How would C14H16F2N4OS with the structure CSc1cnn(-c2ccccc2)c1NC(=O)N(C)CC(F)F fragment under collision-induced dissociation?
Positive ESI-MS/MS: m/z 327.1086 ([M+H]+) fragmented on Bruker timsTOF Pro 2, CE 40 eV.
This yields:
74.0401, 6.3 [C3H5FN+]
86.0059, 6.4
122.0417, 26.2 [C4H6F2NO+]
142.0535, 7.1
143.0606, 6.3 [C9H7N2+]
145.0398, 5.4
156.0572, 17.2
157.0403, 16.2
157.0641, 12.2
158.0481, 13.2
162.0253, 12.0
184.0512, 8.9 [C10H6N3O+]
185.0591, 100.0 [C10H7N3O+]
189.0482, 3.5 [C10H9N2S+]
217.0314, 36.4
232.0547, 44.0 [C11H10N3OS+]
